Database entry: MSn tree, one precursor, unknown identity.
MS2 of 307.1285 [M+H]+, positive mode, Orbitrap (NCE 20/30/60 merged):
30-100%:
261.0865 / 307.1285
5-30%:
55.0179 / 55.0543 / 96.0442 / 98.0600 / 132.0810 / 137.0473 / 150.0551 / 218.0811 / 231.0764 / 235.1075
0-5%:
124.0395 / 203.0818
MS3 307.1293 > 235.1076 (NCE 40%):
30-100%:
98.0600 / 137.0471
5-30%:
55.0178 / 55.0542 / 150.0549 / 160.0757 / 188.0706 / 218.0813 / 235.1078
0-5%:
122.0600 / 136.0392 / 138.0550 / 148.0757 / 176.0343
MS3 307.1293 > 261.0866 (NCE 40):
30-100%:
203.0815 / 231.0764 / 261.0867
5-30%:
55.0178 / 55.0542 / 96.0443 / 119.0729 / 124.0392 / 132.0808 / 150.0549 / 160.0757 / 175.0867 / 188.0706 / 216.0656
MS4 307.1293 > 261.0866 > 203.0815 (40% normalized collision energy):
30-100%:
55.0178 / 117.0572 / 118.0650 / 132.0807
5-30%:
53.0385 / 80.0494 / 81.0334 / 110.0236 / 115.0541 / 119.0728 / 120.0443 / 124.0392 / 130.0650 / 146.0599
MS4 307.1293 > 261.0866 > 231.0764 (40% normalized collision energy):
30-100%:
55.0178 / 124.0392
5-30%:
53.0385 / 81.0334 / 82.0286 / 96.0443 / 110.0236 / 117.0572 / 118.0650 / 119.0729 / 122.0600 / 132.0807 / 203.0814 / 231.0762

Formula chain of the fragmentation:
C15H19N2O5+ -(C3H4O2)-> C12H15N2O3+
C15H19N2O5+ -(C2H6O)-> C13H13N2O4+ -(C2H2O2)-> C11H11N2O2+
C15H19N2O5+ -(C2H6O)-> C13H13N2O4+ -(CH2O)-> C12H11N2O3+
1. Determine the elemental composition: C15H18N2O5
2. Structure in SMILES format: CCOC(=O)NCC1CC(=O)N(c2ccc3c(c2)OCO3)C1
